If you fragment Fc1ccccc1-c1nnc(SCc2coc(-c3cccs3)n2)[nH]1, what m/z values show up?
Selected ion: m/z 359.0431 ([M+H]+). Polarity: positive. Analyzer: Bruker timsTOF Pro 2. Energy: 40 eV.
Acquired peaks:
109.011/100
111.006/5
136.022/23 (C7H6NS+)
164.017/8 (C8H6NOS+)
CCS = 178.6
